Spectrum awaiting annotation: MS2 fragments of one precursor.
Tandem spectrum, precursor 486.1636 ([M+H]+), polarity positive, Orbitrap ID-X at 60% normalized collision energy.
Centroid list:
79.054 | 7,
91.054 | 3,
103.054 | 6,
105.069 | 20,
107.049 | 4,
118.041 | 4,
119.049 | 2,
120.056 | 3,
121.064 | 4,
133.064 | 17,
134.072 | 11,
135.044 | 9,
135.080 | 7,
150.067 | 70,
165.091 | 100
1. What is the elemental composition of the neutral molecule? C25H22F3N3O4
2. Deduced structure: COc1ccc(CCn2c(=O)c3ncccc3n(Cc3cccc(C(F)(F)F)c3)c2=O)cc1OC
